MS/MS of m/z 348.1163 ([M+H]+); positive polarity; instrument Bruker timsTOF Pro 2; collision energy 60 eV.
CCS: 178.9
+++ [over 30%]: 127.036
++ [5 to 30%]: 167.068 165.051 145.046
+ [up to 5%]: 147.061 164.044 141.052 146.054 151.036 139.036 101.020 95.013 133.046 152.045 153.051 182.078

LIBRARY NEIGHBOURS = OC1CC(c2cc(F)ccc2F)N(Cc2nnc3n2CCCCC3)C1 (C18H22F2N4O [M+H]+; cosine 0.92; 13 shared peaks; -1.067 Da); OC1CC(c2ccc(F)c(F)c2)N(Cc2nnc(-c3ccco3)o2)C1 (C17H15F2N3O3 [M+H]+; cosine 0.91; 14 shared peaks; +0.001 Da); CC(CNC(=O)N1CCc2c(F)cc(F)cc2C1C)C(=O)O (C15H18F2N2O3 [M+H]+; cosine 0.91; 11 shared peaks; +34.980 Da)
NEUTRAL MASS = 347.1081
FORMULA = C17H15F2N3O3
GROUPS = alcohol; tertiary amine; benzene ring; pyrrolidine; furan; aryl fluoride
SMILES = OC1CC(c2cc(F)ccc2F)N(Cc2nnc(-c3ccco3)o2)C1
